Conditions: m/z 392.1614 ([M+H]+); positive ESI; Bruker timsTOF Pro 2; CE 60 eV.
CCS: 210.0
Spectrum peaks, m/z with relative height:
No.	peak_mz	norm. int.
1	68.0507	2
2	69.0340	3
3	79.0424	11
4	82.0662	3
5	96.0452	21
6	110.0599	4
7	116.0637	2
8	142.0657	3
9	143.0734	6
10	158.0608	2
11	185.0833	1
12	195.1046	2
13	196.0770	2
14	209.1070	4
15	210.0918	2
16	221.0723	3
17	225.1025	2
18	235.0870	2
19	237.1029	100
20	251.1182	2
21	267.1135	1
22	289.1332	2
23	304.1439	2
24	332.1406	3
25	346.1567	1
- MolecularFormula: C22H21N3O4
- Canonical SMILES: Cc1cc(C=Cc2nc(C)c(CCC(=O)O)c(=O)[nH]2)ccc1Oc1cccnc1
